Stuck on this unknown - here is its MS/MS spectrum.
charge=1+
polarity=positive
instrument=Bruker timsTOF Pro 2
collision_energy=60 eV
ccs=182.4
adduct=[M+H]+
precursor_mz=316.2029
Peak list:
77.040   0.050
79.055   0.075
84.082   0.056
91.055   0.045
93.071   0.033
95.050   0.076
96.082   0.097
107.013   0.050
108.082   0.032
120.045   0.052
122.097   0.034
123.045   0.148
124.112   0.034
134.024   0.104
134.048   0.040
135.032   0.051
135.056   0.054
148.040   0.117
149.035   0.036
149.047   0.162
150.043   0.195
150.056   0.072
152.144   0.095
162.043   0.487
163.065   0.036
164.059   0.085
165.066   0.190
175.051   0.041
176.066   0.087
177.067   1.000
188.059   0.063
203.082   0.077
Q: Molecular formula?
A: C18H25N3O2
Q: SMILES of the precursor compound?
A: N1CCCC(C2CCN(c3nc4cc(OC)ccc4o3)CC2)C1
